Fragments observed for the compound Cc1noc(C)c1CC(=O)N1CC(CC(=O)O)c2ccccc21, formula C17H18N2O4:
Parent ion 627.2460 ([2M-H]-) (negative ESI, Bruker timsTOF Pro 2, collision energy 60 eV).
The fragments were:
116.050|0.028 130.065|0.029 132.082|0.174 146.061|0.148 176.072|1.000
